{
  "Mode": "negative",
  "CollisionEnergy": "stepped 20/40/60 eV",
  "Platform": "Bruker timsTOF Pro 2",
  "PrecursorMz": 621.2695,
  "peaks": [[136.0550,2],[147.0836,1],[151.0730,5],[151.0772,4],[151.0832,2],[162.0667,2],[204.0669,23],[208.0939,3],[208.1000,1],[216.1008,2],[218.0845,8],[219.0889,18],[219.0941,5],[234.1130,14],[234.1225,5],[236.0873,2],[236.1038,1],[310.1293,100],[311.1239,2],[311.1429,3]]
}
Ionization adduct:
[2M-H]-
Monoisotopic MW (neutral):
311.1369
What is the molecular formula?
C15H21NO6
Precursor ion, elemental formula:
C30H41N2O12-
Suggested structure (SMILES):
COc1cc(C(=O)N(CCOC)CC(=O)O)cc(OC)c1C
